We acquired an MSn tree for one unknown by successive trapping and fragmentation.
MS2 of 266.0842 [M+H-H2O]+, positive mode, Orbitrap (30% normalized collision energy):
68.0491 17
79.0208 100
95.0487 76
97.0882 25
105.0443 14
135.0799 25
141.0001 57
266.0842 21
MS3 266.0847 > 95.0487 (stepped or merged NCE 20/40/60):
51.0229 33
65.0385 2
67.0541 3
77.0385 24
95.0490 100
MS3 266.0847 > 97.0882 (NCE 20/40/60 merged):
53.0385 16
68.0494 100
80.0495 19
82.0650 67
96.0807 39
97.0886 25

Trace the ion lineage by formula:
C13H16NO3S+ -(C7H9NO2S)-> C6H7O+
C13H16NO3S+ -(C7H5O3S)-> C6H11N+
formula	C13H17NO4S
smiles	O=C(O)CC1CCCN(S(=O)(=O)c2ccccc2)C1
